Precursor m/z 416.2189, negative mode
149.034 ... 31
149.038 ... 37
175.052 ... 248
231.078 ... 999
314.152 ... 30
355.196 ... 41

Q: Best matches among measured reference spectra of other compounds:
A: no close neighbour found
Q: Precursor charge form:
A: [M+HCOO]-
Q: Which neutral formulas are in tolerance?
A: C21H29N3O3 (-0.5 ppm), C17H33F3NO2P (+1.6 ppm), C16H30ClN7O (+1.8 ppm), C14H35ClN5O2P (-2.7 ppm), C16H35F2N3S2 (-9.0 ppm); 41 CHNOPSFCl formulas within 10 ppm
Q: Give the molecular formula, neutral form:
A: C21H29N3O3
Q: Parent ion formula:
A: C22H30N3O5-
Q: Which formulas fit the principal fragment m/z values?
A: 314.152 C17H20N3O3-; 231.078 C12H11N2O3-; 175.052 C9H7N2O2-
Q: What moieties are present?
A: amide, lactam, methoxy, tertiary amine, benzene ring, piperidine
Q: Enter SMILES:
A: C1CC(C(=O)Nc2ccc(OC)c(N3CCCCC3=O)c2)CCN1C1CC1
Q: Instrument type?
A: Bruker timsTOF Pro 2
Q: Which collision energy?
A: 60 eV
Q: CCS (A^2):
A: 226.7
